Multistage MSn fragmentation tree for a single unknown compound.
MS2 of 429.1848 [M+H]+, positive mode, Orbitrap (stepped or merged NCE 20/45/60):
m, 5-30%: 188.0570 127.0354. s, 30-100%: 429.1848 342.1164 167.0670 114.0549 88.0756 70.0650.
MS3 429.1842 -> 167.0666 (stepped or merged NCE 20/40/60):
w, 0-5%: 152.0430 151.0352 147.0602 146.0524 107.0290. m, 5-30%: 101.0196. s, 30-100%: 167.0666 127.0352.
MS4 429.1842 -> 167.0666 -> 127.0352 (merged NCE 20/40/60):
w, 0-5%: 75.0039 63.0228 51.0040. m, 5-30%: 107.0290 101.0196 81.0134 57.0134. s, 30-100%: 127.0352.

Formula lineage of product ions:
C21H23F2N6O2+ -(C11H14N6O2)-> C10H9F2+ -(C3H4)-> C7H5F2+
FORMULA: C21H22F2N6O2
SMILES: O=C(Nc1cnn2ccc(N3CCCC3c3cc(F)ccc3F)nc12)N1CCC(O)C1
NAME: Larotrectinib
